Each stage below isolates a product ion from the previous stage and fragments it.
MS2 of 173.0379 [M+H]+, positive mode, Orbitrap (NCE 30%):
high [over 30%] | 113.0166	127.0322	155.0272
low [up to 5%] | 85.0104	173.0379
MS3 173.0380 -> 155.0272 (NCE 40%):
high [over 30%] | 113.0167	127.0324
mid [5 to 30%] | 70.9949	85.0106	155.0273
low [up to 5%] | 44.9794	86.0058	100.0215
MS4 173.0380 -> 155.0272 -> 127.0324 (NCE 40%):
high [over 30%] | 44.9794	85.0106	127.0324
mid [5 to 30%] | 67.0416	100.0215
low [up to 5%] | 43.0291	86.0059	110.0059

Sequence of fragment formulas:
C6H9N2O2S+ -(H2O)-> C6H7N2OS+ -(CO)-> C5H7N2S+
Give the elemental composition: C6H8N2O2S
What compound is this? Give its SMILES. n1c(CCC(=O)O)csc1N
